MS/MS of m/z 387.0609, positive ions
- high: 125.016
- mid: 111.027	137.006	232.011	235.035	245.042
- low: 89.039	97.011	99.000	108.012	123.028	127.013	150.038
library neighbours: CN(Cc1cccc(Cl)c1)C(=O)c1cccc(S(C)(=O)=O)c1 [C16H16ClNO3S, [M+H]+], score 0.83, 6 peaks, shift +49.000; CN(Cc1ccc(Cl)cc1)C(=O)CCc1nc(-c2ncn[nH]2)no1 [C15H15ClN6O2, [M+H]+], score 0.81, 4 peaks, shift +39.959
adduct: [M+H]+
candidate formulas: C16H11ClN6O4 (+1.5 ppm), C15H11N6O5P (+2.0 ppm), C11H16FN2O10P (+2.5 ppm), C16H19ClN2O3S2 (+2.7 ppm); 218 CHNOPSFCl formulas within 10 ppm
formula: C16H19ClN2O3S2
fragments: 232.011 C8H10NO3S2+; 137.006 C7H5OS+; 125.016 C7H6Cl+; 111.027 C6H7S+
diagnostic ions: 125.016 = chlorobenzyl
smiles: CN(Cc1cccc(Cl)c1)C(=O)c1ccc(CCNS(C)(=O)=O)s1
instrument: Bruker timsTOF Pro 2
collision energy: 40 eV
ccs: 185.2
